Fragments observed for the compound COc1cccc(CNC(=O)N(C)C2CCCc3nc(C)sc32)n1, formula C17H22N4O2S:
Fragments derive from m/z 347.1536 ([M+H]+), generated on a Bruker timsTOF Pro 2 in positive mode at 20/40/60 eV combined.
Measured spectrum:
S (30-100%):
111.027 152.053
M (5-30%):
77.038 122.060 139.087 154.050 165.066 196.109
W (0-5%):
67.054 94.065 118.066
CCS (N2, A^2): 181.2
